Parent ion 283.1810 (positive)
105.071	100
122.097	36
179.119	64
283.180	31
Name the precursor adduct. [M+H]+. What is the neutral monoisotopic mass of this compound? 282.1732. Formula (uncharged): C18H22N2O. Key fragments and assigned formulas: 179.119 C10H15N2O+; 122.097 C8H12N+; 105.071 C8H9+. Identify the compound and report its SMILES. CC(c1ccccc1)N(C)C(=O)NCCc1ccccc1. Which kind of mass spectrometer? Bruker timsTOF Pro 2. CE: 20 eV. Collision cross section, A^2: 163.7.
